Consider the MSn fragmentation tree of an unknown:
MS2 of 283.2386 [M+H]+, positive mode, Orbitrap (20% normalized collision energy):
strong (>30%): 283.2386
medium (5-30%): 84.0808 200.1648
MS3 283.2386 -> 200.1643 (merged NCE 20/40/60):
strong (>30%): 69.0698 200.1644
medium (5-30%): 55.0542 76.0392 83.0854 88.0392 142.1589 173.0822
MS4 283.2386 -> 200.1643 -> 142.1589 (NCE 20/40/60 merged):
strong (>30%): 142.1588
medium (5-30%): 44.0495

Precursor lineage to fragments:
C16H31N2O2+ -(C5H9N)-> C11H22NO2+ -(C2H2O2)-> C9H20N+
FORMULA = C16H30N2O2
NAME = 2-(piperidin-4-yloxy)-1-(2,2,5,5-tetramethylpiperidin-1-yl)ethan-1-one
SMILES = CC1(C)CCC(C)(C)N(C(=O)COC2CCNCC2)C1
